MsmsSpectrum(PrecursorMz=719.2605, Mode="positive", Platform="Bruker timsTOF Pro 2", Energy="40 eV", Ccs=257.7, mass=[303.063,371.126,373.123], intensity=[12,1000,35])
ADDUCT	[2M+Na]+
NEUTRAL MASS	348.1353
FORMULA	C17H21ClN4O2
